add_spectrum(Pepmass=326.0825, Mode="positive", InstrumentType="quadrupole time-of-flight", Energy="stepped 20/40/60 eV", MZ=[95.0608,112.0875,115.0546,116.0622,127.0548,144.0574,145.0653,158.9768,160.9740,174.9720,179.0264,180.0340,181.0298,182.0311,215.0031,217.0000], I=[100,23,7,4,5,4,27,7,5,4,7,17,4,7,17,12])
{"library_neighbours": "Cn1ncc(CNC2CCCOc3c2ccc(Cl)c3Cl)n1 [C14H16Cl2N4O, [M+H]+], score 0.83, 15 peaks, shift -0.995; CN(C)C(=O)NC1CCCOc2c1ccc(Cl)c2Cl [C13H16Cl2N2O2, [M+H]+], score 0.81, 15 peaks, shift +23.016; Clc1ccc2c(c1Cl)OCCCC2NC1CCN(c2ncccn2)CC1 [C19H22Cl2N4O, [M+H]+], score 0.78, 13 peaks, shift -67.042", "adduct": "[M+H]+", "formula": "C15H17Cl2N3O", "groups": "secondary amine; benzene ring; imidazole; aryl chloride", "name": "8,9-dichloro-N-[(1-methyl-1H-imidazol-4-yl)methyl]-2,3,4,5-tetrahydro-1-benzoxepin-5-amine", "smiles": "Cn1cnc(CNC2CCCOc3c2ccc(Cl)c3Cl)c1"}
